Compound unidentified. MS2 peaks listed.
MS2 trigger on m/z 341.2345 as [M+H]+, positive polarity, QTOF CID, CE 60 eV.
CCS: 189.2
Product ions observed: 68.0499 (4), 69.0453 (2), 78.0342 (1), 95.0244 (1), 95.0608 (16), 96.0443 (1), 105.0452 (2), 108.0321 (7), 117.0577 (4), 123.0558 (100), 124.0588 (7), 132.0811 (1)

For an [M+H]+ ion, the uncharged species has mass 341.2345 - 1.0073 = 340.2272 Da.
Elemental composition C20H28N4O (+2.7 ppm, RDBE 9), picked from 20 formulas within 10 ppm.
Consistent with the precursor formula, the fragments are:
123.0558 C6H7N2O+, loss of C14H22N2
117.0577 C8H7N+, loss of C12H22N3O
95.0608 C5H7N2+, loss of C15H22N2O
68.0499 C4H6N+, loss of C16H23N3O
Bond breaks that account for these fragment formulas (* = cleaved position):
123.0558 *C(=O)c1cnn(*)c1CC
117.0577 *C1(c2ccccn2)CC1
95.0608 *c1cnn(*)c1CC
68.0499 *NCC1(*)CC1
Best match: c1cccnc1C1(CNC(=O)c2cnn(C(CC)CC)c2CC)CC1 [C20H28N4O]
Caveat: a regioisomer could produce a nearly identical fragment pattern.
